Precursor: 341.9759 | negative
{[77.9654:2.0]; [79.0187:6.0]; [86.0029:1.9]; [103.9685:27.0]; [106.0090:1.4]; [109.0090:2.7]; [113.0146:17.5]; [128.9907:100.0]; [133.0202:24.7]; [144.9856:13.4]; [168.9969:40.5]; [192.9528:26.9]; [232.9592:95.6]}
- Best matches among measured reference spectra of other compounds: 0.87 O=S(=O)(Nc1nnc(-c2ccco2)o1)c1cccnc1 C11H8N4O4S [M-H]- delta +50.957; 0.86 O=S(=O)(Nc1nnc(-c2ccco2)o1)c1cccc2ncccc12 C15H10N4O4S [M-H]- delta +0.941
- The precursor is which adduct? [M-H]-
- Formula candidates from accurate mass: C12H7ClFN3O4S (+0.6 ppm), C12H10Cl2F3NOS (+5.7 ppm), C10H6ClF4N3O2S (+7.7 ppm); 105 CHNOPSFCl formulas within 10 ppm
- What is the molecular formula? C12H7ClFN3O4S
- Identify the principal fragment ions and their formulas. 192.9528 C6H3ClFO2S-; 128.9907 C6H3ClF-
- In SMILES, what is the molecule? O=S(=O)(Nc1nnc(-c2ccco2)o1)c1ccc(F)c(Cl)c1
- MS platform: Bruker timsTOF Pro 2
- Energy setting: 60 eV
- Collision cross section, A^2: 171.1
